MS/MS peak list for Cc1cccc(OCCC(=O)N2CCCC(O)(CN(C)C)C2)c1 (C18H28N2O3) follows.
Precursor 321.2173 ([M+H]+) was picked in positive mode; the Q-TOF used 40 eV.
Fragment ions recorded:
163.0765 8 (C10H11O2+),
159.1509 2 (C8H19N2O+),
121.0656 17 (C8H9O+),
98.0977 4 (C6H12N+),
96.0816 100 (C6H10N+),
93.0705 2 (C7H9+),
91.0554 5 (C7H7+),
81.0581 3 (C5H7N+),
80.0501 3 (C5H6N+)
CCS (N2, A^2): 172.2
